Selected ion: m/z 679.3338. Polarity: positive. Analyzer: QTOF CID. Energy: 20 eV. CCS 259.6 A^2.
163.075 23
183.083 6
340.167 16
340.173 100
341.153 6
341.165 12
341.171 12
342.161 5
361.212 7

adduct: [2M+H]+
formula: C16H25N3O3S
smiles: Cc1cc(C(=O)N(C2CCCCC2)C2CCS(=O)(=O)C2)n(C)n1
name: N-cyclohexyl-N-(1,1-dioxo-1lambda6-thiolan-3-yl)-1,3-dimethyl-1H-pyrazole-5-carboxamide
